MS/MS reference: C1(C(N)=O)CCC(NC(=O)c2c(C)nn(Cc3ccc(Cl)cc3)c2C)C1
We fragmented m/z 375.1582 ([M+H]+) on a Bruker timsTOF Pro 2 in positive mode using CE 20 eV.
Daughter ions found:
247.064:100 375.158:74 221.084:34 125.015:13 155.082:9 111.092:5 138.056:4 253.111:3
Collision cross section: 195.7
